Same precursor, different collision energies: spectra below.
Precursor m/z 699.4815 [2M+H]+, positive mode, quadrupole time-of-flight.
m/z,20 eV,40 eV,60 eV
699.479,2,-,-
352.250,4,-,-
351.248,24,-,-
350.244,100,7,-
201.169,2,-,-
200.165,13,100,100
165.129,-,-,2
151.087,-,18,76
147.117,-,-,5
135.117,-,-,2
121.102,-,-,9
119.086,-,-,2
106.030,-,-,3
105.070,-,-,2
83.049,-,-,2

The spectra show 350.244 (C19H32N3O3+) as the strongest signal at low energy, with 200.165 (C11H22NO2+) taking its place at high energy.
Fragments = 350.244 C19H32N3O3+; 200.165 C11H22NO2+; 151.087 C8H11N2O+
Formula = C19H31N3O3
Smiles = OCC1(C(NCc2ccc(C(=O)N(C)C)[nH]2)C2CCOCC2)CCC1
Name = 5-[({[1-(hydroxymethyl)cyclobutyl](oxan-4-yl)methyl}amino)methyl]-N,N-dimethyl-1H-pyrrole-2-carboxamide
